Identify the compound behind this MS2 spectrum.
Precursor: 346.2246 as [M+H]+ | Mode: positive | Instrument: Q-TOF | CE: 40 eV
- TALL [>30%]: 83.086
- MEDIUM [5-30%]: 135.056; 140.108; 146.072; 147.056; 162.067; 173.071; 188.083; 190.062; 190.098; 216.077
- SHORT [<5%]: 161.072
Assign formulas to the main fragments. 190.098 C10H12N3O+; 173.071 C10H9N2O+; 147.056 C8H7N2O+; 140.108 C8H14NO+; 83.086 C6H11+. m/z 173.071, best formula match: C10H9N2O+. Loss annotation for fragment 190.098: C8H16N2O. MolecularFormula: C18H27N5O2. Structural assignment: CN(C(=O)N1CCN(c2ncccc2C(N)=O)CC1)C1CCCCC1.
